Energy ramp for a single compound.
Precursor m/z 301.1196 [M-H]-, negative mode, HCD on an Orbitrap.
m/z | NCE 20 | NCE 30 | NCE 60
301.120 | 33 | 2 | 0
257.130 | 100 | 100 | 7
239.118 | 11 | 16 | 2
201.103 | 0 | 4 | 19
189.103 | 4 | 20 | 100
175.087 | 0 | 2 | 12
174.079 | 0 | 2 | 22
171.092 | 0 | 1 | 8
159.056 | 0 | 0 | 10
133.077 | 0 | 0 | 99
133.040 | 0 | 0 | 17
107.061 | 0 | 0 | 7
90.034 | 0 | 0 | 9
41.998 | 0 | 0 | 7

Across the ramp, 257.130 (C15H17N2O2-) is the base peak at the low end and 189.103 (C11H13N2O-) at the high end.
{"fragments": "257.130 C15H17N2O2-; 239.118 C15H15N2O-; 201.103 C12H13N2O-; 189.103 C11H13N2O-; 175.087 C10H11N2O-; 174.079 C10H10N2O-; 159.056 C9H7N2O-; 133.077 C8H9N2-", "formula": "C16H18N2O4", "smiles": "O=C1CCCCN1c1cccc(NC(=O)C2(C(=O)O)CC2)c1"}
